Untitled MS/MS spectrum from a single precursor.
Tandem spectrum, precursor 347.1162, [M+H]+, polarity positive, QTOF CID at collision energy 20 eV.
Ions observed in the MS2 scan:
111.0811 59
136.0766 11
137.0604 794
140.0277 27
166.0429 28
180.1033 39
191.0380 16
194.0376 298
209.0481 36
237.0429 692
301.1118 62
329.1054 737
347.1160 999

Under [M+H]+, neutral M equals 347.1162 - 1.0073 = 346.1089 Da.
We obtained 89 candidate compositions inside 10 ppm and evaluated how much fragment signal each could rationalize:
C18H19ClN2O3 +1.5 ppm, 100%
C17H19N2O4P +2.0 ppm, 100%
C16H15FN4O4 +3.4 ppm, 100%
C14H12F2N8O -3.7 ppm, 100%
Same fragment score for C18H19ClN2O3 and C17H19N2O4P; reported formula C18H19ClN2O3 (error +1.5 ppm, RDBE 10).
Interpreting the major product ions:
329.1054 C18H18ClN2O2+, loss of water (H2O)
301.1118 C17H18ClN2O+, loss of CH2O2
237.0429 C11H10ClN2O2+, loss of C7H10O
209.0481 C10H10ClN2O+, loss of C8H10O2
194.0376 C10H9ClNO+, loss of C8H11NO2
180.1033 C10H14NO2+, loss of C8H6ClNO
137.0604 C8H9O2+, loss of C10H11ClN2O
111.0811 C7H11O+, loss of C11H9ClN2O2
Substructure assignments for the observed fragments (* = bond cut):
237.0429 *C(=O)NC1CCN(c2ccccc2Cl)C1=O
209.0481 *NC1CCN(c2ccccc2Cl)C1=O
194.0376 *C1CCN(c2ccccc2Cl)C1=O
180.1033 *CC(*)NC(=O)c1cc(C)c(CC)o1
The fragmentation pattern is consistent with CCc1oc(C(=O)NC2CCN(c3ccccc3Cl)C2=O)cc1C, formula C18H19ClN2O3.
Be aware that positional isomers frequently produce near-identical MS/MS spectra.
